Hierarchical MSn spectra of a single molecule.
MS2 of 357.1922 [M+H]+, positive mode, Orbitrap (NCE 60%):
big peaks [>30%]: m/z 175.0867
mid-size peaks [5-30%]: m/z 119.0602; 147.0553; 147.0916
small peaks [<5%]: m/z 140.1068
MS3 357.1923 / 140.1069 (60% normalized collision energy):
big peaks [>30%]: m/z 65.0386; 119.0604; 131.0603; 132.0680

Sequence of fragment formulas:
C19H25N4O3+, minus C11H11N3O2 gives C8H14NO+
Q: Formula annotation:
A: C19H24N4O3
Q: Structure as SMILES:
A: CCn1c(=O)n(CC(=O)N2CCCC3C(=O)N(C)CC32)c2ccccc21
